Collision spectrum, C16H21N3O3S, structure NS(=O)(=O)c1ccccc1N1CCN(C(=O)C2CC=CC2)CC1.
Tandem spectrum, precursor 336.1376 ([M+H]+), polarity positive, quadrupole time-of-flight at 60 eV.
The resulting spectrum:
65.039:24[C5H5+] 67.055:78[C5H7+] 104.050:25[C7H6N+] 109.011:92 117.058:25[C8H7N+] 124.022:33[C6H6NS+] 136.022:100[C7H6NS+] 148.022:31[C8H6NS+] 149.029:38[C8H7NS+] 150.037:58[C8H8NS+] 162.038:67[C9H8NS+] 190.056:27
Collision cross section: 179.6
